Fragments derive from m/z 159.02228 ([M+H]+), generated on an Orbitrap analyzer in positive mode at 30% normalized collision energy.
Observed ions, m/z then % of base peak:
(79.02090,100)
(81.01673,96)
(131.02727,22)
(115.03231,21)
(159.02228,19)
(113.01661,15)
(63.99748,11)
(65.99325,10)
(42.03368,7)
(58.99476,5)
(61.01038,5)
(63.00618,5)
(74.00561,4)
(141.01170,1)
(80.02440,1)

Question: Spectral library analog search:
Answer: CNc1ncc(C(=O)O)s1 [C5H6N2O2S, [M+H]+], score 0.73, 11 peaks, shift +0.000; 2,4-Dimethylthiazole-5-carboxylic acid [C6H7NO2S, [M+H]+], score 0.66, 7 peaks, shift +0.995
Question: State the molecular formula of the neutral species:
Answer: C5H6N2O2S
Question: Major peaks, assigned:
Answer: 131.02727 C4H7N2OS+; 115.03231 C4H7N2S+; 113.01661 C4H5N2S+
